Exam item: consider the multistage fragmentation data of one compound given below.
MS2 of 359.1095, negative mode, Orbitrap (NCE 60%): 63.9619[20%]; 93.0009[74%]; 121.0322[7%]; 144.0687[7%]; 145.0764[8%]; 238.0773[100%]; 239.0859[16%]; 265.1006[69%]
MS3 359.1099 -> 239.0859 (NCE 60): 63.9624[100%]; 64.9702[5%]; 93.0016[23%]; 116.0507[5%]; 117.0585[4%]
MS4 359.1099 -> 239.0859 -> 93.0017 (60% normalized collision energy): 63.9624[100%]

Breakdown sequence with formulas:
C15H23N2O4S2- -(C4H8O2S)-> C11H15N2O2S- -(C9H10N2)-> C2H5O2S-
{"adduct": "[M-H]-", "formula": "C15H24N2O4S2", "smiles": "CCS(=O)(=O)N1CCc2ccc(NS(=O)(=O)CC(C)C)cc2C1"}
